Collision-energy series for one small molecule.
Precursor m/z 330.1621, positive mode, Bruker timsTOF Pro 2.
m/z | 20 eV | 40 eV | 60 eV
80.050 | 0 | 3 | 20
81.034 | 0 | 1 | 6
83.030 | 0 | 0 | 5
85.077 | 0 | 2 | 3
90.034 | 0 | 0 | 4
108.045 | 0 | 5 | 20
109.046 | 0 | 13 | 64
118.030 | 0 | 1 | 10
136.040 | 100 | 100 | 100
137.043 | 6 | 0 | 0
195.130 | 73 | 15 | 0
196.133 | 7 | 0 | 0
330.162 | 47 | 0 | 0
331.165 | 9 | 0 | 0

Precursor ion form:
[M+H]+
Which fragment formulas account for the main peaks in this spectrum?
195.130 C11H16FN2+, 136.040 C7H6NO2+, 109.046 C7H6F+
What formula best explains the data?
C18H20FN3O2
Any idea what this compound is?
5-{4-[(3-fluorophenyl)methyl]piperazine-1-carbonyl}-4-methyl-1,2-dihydropyridin-2-one
Canonical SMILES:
Cc1cc(=O)[nH]cc1C(=O)N1CCN(Cc2cccc(F)c2)CC1
